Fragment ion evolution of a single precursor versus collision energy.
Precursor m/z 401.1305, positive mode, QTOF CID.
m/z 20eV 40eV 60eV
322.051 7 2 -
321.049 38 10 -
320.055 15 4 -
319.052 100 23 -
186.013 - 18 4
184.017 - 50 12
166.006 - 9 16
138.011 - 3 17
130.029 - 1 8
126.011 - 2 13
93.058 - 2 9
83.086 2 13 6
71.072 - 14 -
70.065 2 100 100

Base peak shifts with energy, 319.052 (C12H16ClN2O4S+) first, then 70.065 (C4H8N+) at the top of the ramp.
What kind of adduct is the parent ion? [M+H]+
Annotate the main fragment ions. 319.052 C12H16ClN2O4S+; 184.017 C8H7ClNO2+; 166.006 C8H5ClNO+; 138.011 C7H5ClN+; 126.011 C6H5ClN+; 83.086 C6H11+; 70.065 C4H8N+
Top-ranked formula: C18H25ClN2O4S
What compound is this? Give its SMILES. O=C(COC1CCCCC1)Nc1ccc(Cl)c(S(=O)(=O)N2CCCC2)c1
